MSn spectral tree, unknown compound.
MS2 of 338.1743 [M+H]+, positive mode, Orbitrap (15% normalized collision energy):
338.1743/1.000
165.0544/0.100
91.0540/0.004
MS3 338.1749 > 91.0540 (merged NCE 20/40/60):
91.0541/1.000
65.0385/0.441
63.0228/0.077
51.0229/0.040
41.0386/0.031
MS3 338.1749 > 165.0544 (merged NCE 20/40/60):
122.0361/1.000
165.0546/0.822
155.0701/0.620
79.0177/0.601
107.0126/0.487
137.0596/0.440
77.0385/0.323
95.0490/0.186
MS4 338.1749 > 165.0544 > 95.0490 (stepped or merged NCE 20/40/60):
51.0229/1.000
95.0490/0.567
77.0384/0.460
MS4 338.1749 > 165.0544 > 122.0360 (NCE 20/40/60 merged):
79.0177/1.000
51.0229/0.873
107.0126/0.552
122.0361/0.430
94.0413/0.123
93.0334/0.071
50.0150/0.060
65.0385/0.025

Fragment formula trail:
C21H24NO3+ -(C14H17NO3)-> C7H7+
C21H24NO3+ -(C12H15N)-> C9H9O3+ -(C3H2O2)-> C6H7O+
C21H24NO3+ -(C12H15N)-> C9H9O3+ -(C2H3O)-> C7H6O2+
Empirical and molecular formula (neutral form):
C21H23NO3
Structure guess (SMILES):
COc1cc(OC)cc(C(=O)N2CC3(CC(c4ccccc4)C3)C2)c1
